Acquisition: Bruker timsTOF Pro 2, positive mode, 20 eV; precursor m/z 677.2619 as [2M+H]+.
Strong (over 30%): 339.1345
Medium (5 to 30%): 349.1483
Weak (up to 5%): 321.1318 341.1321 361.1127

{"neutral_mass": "338.1267", "formula": "C19H18N2O4", "fragments": "339.1345 C19H19N2O4+"}
